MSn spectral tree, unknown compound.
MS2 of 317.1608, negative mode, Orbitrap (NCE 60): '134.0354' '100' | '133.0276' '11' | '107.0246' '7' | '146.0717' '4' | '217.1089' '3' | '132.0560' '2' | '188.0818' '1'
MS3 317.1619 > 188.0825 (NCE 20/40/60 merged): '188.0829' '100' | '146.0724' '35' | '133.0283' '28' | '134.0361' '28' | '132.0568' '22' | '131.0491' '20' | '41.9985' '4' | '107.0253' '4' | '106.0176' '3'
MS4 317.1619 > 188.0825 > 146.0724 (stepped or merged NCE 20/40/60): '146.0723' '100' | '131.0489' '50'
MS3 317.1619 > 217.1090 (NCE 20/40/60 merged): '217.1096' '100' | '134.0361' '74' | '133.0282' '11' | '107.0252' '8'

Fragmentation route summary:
C16H21N4O3- -(C6H11NO2)-> C10H10N3O- -(C2H2O)-> C8H8N3-
C16H21N4O3- -(C5H8O2)-> C11H13N4O-
{"adduct": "[M-H]-", "formula": "C16H22N4O3", "smiles": "CCCOCC(=O)N1CCC(n2c(=O)[nH]c3cccnc32)CC1"}
